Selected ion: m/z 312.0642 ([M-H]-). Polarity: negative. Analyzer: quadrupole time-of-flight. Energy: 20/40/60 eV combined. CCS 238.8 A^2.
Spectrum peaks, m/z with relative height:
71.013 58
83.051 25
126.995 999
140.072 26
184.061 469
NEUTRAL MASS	313.0717
CANDIDATE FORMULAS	C14H16ClNO5 (-0.7 ppm), C8H16F5N3S2 (+2.9 ppm), C15H20ClNS2 (-3.5 ppm), C15H17ClFNOS (+3.6 ppm); 60 CHNOPSFCl formulas within 10 ppm
FORMULA	C14H16ClNO5
FRAGMENTS	184.061 C8H10NO4-; 126.995 C6H4ClO-; 71.013 C3H3O2-
GROUPS	carboxylic acid, amide, benzene ring, morpholine, aryl chloride
SMILES	O=C(O)C1COCCN1C(=O)CCOc1ccccc1Cl
